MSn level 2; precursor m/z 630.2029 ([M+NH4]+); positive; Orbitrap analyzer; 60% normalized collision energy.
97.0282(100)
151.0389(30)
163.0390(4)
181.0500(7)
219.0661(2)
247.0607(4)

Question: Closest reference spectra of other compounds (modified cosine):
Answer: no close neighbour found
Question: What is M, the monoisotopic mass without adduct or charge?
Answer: 612.1690
Question: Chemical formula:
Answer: C27H32O16
Question: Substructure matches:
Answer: carboxylic acid, ester, phenol, alcohol, methoxy, glycoside, benzene ring
Question: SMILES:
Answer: COc1cc(C(=O)OCC2(O)COC(OC3C(Oc4ccc(C(=O)O)cc4OC)OC(CO)C(O)C3O)C2O)ccc1O
